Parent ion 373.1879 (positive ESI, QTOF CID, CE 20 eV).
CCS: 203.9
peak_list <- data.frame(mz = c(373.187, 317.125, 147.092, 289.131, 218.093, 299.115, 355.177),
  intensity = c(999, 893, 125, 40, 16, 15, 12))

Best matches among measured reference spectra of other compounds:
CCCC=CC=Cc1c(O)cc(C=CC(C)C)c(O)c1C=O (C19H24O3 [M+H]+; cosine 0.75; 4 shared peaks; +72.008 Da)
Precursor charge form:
[M+H]+
Determine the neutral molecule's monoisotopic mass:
372.1798
Which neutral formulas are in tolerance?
C16H33FO4S2 (+0.5 ppm), C19H24N4O4 (+2.3 ppm), C24H24N2O2 (-8.5 ppm), C13H29FN4O5S (-9.8 ppm); 70 CHNOPSFCl formulas within 10 ppm
MolecularFormula:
C19H24N4O4
Assigned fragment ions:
317.125 C15H17N4O4+, 289.131 C14H17N4O3+, 147.092 C9H11N2+
Deduced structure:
CC(C)(C)OCc1cc(C(=O)NC2CCCN(c3cccnc3)C2=O)no1
